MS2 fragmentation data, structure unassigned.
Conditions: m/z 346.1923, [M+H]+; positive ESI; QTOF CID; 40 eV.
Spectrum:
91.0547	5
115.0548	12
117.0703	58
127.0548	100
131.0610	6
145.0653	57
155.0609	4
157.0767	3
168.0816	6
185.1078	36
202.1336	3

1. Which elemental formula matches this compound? C22H23N3O
2. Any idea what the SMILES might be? N#Cc1ccccc1N1CCC(NC(=O)C2CC2c2ccccc2)CC1
